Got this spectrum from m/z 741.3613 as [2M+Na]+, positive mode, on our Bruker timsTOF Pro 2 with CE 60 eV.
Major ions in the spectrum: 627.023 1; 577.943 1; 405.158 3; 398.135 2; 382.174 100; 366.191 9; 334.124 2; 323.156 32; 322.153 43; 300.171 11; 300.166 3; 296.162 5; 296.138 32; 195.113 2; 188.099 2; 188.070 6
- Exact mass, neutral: 359.1845
- Suggest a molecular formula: C19H25N3O4
- Detected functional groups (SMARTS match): carboxylic acid, amide, lactam, tertiary amine, benzene ring, piperazine
- Annotated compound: 3-{4-[2-(2-oxo-1,2,3,4-tetrahydroquinolin-1-yl)acetyl]piperazin-1-yl}butanoic acid
- Which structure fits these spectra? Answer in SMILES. CC(CC(=O)O)N1CCN(C(=O)CN2C(=O)CCc3ccccc32)CC1
